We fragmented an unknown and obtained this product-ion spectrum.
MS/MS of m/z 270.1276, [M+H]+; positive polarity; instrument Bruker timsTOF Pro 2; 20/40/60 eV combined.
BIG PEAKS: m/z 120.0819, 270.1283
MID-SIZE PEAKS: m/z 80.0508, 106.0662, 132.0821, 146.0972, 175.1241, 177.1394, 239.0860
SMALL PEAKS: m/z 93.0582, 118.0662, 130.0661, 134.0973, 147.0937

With [M+H]+ as the ion type, we get M = 270.1276 - 1.0073 = 269.1203.
Neutral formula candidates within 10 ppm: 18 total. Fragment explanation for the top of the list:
C10H13F2N7 +1.0 ppm, 85%
C12H19N3O2S +2.0 ppm, 100%
C9H20FN3O3S -2.3 ppm, 88%
C9H17F2N3O4 +6.0 ppm, 88%
In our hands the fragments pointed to C12H19N3O2S: +2.0 ppm, RDBE 5.
Annotated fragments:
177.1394 C11H17N2+, loss of CH3NO2S
175.1241 C11H15N2+, loss of CH5NO2S
146.0972 C10H12N+, loss of C2H8N2O2S
132.0821 C9H10N+, loss of C3H10N2O2S
120.0819 C8H10N+, loss of C4H10N2O2S
106.0662 C7H8N+, loss of C5H12N2O2S
80.0508 C5H6N+, loss of C7H14N2O2S
Substructures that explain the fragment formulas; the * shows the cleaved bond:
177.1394 *N1CCCC(c2ccncc2)CC1
175.1241 *N1CCCC(c2ccncc2)CC1
80.0508 *c1ccncc1
Conclusion: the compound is N1(S(=O)(=O)NC)CCCC(c2ccncc2)CC1, formula C12H19N3O2S.
